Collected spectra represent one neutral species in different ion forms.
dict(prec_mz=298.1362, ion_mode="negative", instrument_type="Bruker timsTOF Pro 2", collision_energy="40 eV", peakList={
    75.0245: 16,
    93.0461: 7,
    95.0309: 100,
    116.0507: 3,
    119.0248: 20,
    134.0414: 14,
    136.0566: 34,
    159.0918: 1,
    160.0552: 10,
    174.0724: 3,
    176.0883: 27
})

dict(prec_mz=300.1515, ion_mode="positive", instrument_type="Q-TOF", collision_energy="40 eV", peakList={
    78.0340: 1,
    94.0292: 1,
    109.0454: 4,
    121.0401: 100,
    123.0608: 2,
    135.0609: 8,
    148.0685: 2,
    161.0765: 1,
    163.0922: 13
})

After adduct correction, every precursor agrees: 299.1435 from 298.1362 as [M-H]-, 299.1442 from 300.1515 as [M+H]+.
What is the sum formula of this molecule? C17H18FN3O. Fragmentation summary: from the [M-H]- precursor, 176.0883 C11H11FN-, 136.0566 C8H7FN-, 119.0248 C6H3N2O-, 95.0309 C6H4F-, 75.0245 C6H3-. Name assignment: 2-(3-fluorophenyl)-4-methyl-N-(pyridin-3-yl)pyrrolidine-1-carboxamide. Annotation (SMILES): CC1CC(c2cccc(F)c2)N(C(=O)Nc2cccnc2)C1.
